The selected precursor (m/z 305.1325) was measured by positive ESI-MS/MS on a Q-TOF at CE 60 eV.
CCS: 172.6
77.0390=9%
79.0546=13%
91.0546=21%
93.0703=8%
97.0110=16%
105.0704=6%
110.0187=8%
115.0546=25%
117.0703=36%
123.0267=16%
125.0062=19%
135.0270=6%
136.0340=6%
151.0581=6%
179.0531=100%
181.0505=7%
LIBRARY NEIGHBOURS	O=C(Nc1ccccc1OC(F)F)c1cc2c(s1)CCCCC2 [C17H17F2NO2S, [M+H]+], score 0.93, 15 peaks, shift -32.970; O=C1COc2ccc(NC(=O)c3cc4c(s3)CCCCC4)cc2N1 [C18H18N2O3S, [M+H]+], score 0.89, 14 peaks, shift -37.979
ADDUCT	[M+H]+
NEUTRAL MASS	304.1245
CANDIDATE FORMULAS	C11H23F2O5P (+0.4 ppm), C13H21FN2O3S (-1.5 ppm), C16H20N2O2S (+2.2 ppm), C10H20ClF3N4O (-8.4 ppm), C9H21FN2O8 (-9.8 ppm); 42 CHNOPSFCl formulas within 10 ppm
FORMULA	C16H20N2O2S
FRAGMENTS	179.0531 C10H11OS+; 125.0062 C6H5OS+; 123.0267 C7H7S+; 110.0187 C6H6S+; 97.0110 C5H5S+
RDBE	8
SMILES	N(C)(Cc1cc(C)on1)C(=O)c1cc2c(s1)CCCCC2
